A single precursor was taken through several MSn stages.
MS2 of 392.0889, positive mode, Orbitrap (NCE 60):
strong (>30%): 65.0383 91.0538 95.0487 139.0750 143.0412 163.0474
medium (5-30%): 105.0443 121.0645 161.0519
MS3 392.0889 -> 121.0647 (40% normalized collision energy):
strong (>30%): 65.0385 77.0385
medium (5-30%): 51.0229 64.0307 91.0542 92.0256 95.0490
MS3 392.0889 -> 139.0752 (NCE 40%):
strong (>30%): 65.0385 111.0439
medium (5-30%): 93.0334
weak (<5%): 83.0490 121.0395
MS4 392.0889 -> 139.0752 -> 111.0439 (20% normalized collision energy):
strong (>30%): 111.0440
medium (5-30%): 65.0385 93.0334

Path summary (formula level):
C15H17F3N3O4S+ -(C7H8F3N3O3S)-> C8H9O+
{"adduct": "[M+H]+", "formula": "C15H16F3N3O4S", "smiles": "CCOc1cccc(S(=O)(=O)NC(=O)C(C)n2ccc(C(F)(F)F)n2)c1"}
